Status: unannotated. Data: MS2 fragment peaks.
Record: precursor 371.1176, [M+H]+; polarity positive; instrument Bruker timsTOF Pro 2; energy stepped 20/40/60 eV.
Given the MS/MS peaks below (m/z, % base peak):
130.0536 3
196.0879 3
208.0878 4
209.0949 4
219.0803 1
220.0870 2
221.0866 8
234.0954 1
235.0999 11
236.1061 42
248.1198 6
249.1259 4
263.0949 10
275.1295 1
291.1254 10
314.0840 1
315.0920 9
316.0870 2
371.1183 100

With [M+H]+ as the ion type, we get M = 371.1176 - 1.0073 = 370.1103.
Of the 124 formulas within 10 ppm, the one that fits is C18H18N4O3S (+1.0 ppm, RDBE 12).
Sub-formulas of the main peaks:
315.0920 C15H15N4O2S+, loss of C3H4O
291.1254 C17H15N4O+, loss of CH4O2S
Conclusion: N-{4-[(6-methanesulfonylquinazolin-4-yl)amino]phenyl}propanamide, C18H18N4O3S, CCC(=O)Nc1ccc(Nc2ncnc3ccc(S(C)(=O)=O)cc23)cc1.
